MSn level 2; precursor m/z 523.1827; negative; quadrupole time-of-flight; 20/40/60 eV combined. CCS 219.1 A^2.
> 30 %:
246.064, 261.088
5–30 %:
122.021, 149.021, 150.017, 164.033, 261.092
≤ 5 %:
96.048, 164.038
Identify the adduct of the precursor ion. [2M-H]-
Q: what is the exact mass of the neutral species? 262.0954
Provide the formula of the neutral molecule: C13H14N2O4
Peak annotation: 261.088 C13H13N2O4-; 164.033 C8H6NO3-
Canonical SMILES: c1(NC(=O)c2oc(C)nc2C)cc(OC)ccc1O
